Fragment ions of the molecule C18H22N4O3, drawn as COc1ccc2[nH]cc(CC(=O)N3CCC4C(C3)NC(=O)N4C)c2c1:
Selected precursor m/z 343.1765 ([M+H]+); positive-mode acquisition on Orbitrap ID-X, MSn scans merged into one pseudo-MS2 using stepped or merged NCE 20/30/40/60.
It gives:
**big peaks (> 30 %)** 160.0756	156.1130	117.0572	145.0521	188.0705
**mid-size peaks (5–30 %)** 82.0650	90.0463	89.0385	343.1763	125.0708	70.0650
**small peaks (≤ 5 %)** 41.0386	68.0494	55.0542	96.0443	69.0334	173.0472	99.0552	116.0494	63.0229
